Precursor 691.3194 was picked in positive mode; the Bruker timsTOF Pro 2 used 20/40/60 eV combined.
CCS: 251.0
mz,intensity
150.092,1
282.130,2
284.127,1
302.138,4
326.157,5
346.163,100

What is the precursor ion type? [2M+H]+
What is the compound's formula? C17H22F3NO3
Assigned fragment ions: 326.157 C17H22F2NO3+
Proposed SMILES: C1CCCC(C(=O)Nc2ccc(OCCO)c(C)c2)C1C(F)(F)F
Title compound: rac-(1R,2R)-N-[4-(2-hydroxyethoxy)-3-methylphenyl]-2-(trifluoromethyl)cyclohexane-1-carboxamide
